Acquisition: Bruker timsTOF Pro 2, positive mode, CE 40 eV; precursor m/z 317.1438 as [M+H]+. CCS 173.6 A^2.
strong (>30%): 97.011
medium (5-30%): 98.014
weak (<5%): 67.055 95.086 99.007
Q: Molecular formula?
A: C16H20N4OS
Q: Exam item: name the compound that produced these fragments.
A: N-(dicyclopropylmethyl)-N-methyl-1-[(thiophen-2-yl)methyl]-1H-1,2,3-triazole-4-carboxamide
Q: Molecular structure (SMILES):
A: C(C1CC1)(C1CC1)N(C)C(=O)c1cn(Cc2cccs2)nn1
